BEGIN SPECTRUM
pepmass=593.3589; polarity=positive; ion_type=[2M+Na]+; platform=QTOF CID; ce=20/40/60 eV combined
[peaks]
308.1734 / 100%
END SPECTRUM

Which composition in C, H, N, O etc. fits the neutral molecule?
C17H23N3O
Assign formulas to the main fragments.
308.1734 C17H23N3NaO+
